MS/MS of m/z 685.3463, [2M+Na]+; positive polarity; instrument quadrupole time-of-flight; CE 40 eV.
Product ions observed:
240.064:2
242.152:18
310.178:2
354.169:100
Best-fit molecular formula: C19H25NO4
Annotated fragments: 354.169 C19H25NNaO4+, 242.152 C14H21NNaO+
Unsaturation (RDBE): 8
What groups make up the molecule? carboxylic acid, amide, benzene ring
Enter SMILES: CC1CCCC(OCc2cccc(NC(=O)C3(C(=O)O)CC3)c2)C1
